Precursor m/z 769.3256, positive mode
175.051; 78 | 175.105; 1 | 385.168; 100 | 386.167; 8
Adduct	[2M+H]+
Formula	C20H21FN4O3
Fragments	175.051 C9H7N2O2+
Smiles	COc1cc(N2CCN(C(=O)c3ccc4c(c3)[nH]c(=O)n4C)CC2)ccc1F
Instrument	Bruker timsTOF Pro 2
Collision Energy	stepped 20/40/60 eV
Ccs	286.1
